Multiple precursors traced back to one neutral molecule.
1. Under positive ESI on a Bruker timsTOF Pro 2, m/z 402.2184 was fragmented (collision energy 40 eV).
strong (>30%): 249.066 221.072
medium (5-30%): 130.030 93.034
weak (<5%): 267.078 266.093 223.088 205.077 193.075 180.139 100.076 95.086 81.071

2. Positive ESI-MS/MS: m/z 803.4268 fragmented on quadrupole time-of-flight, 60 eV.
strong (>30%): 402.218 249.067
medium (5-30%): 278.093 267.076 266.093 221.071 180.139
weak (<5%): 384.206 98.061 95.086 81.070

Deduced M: 401.2111 from 402.2184 as [M+H]+; 401.2098 from 803.4268 as [2M+H]+.
Q: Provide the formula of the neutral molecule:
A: C25H27N3O2
Q: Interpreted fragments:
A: from the [M+H]+ precursor, 249.066 C15H9N2O2+, 221.072 C14H9N2O+, 205.077 C14H9N2+, 130.030 C8H4NO+, 93.034 C6H5O+
Q: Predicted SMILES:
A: c12ccccc1c(C(=O)N1CCCC1CC1CCCC1)nn(-c1ccccc1)c2=O
Q: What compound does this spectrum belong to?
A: 4-[2-(cyclopentylmethyl)pyrrolidine-1-carbonyl]-2-phenyl-1,2-dihydrophthalazin-1-one
